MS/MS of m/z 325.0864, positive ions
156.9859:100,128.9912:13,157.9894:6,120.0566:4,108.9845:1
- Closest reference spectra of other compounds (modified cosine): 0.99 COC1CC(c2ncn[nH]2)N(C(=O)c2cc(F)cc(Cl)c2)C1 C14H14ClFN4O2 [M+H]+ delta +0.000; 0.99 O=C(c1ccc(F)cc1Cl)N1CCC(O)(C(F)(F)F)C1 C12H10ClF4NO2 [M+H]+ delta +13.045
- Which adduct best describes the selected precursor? [M+H]+
- Which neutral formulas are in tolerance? C14H14ClFN4O2 (+0.6 ppm), C16H18Cl2N2O (-1.5 ppm), C11H14F6O4 (-1.6 ppm), C10H7F3N10 (-4.9 ppm), C13H19F2O3PS (+9.5 ppm); 87 CHNOPSFCl formulas within 10 ppm
- Top-ranked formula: C14H14ClFN4O2
- Major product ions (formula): 156.9859 C7H3ClFO+; 128.9912 C6H3ClF+
- Assigned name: 5-[(2S,4R)-1-(2-chloro-3-fluorobenzoyl)-4-methoxypyrrolidin-2-yl]-1H-1,2,4-triazole
- Putative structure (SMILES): COC1CC(c2ncn[nH]2)N(C(=O)c2cccc(F)c2Cl)C1
- Which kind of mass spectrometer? Bruker timsTOF Pro 2
- Which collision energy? 40 eV
- CCS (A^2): 167.2
